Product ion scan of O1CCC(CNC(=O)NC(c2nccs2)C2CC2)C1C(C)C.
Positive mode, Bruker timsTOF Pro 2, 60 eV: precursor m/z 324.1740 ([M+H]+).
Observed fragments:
                    mz    RelativeIntensity %                    ion
                80.050                      4                 C5H6N+
                86.006                      3                C3H4NS+
                94.065                      4                 C6H8N+
                98.006                     24                C4H4NS+
                99.013                      8                C4H5NS+
               105.057                     11                 C7H7N+
               111.026                      6
               123.014                    100                C6H5NS+
               136.022                     64                C7H6NS+
               138.038                     63                C7H8NS+
CCS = 179.1
